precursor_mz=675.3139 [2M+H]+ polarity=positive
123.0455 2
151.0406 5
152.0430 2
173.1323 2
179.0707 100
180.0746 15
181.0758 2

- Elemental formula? C17H23NO6
- Note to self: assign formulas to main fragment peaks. 179.0707 C10H11O3+, 151.0406 C8H7O3+
- Deduced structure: CCOc1cc(C(=O)N(CC(=O)O)C2CCOCC2)ccc1OC
- MS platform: Bruker timsTOF Pro 2
- Collision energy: 60 eV
- Collision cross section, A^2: 256.4
